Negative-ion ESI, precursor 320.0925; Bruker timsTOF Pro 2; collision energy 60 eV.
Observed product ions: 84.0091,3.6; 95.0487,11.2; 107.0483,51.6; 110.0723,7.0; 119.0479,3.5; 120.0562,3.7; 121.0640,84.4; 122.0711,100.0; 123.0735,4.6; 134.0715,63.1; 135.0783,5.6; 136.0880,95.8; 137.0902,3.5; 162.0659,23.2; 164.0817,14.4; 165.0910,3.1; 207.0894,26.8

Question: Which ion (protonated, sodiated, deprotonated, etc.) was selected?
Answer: [M-H]-
Question: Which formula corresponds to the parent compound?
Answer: C14H16ClN5O2
Question: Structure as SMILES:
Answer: CCc1nc(C2COCC2NC(=O)c2ccncc2Cl)n[nH]1
